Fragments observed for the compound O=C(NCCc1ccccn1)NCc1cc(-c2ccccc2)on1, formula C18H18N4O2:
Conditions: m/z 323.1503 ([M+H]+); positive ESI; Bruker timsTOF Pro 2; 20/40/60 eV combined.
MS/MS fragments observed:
78.035,7 "C5H4N+"
94.066,3 "C6H8N+"
106.066,66 "C7H8N+"
123.093,8 "C7H11N2+"
149.072,100 "C8H9N2O+"
175.087,4 "C10H11N2O+"
Ion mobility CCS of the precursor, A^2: 180.3
